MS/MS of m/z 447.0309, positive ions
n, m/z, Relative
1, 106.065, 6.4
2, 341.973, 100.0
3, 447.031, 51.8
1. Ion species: [M+H]+
2. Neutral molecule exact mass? 446.0240
3. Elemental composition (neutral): C18H15IN4O2
4. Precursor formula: C18H16IN4O2+
5. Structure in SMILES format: COc1cc2c(cc1I)ncc1[nH]c(=O)n(C(C)c3ccccn3)c12
6. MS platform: Orbitrap ID-X
7. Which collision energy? NCE 20%
